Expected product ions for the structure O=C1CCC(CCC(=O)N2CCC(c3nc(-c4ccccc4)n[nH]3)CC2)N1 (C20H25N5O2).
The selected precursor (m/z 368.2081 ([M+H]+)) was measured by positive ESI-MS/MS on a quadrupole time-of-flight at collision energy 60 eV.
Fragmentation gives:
• (212.119, 100) C13H14N3+
• (227.130, 89) C13H15N4+
• (172.087, 78) C10H10N3+
• (229.145, 62) C13H17N4+
• (146.072, 59) C8H8N3+
• (186.103, 54) C11H12N3+
• (140.071, 49) C7H10NO2+
• (184.087, 45) C11H10N3+
• (104.050, 28) C7H6N+
• (82.065, 24) C5H8N+
• (200.119, 23) C12H14N3+
• (112.075, 20) C6H10NO+
• (122.060, 16) C7H8NO+
• (94.065, 15) C6H8N+
• (97.065, 15) C6H9O+
• (96.045, 12) C5H6NO+
Ion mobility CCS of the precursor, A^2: 185.7
